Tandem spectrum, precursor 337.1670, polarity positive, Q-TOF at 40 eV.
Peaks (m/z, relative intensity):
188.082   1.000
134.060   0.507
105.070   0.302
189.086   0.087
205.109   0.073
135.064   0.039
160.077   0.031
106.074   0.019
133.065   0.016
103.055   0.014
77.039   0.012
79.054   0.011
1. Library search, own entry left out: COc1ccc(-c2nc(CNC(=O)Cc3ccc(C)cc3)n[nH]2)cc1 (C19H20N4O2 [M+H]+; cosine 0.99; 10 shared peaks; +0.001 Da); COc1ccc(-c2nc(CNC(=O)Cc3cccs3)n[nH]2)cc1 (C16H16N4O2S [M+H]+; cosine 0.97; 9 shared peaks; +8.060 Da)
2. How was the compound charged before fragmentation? [M+H]+
3. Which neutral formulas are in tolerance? C12H20N10S (+1.2 ppm), C18H25ClN2O2 (-2.2 ppm), C12H25F4N2O2P (+2.2 ppm), C19H20N4O2 (+3.3 ppm), C13H25ClN4O4 (+9.8 ppm); 41 CHNOPSFCl formulas within 10 ppm
4. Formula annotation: C19H20N4O2
5. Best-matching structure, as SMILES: COc1ccc(-c2nc(CNC(=O)Cc3ccccc3C)n[nH]2)cc1
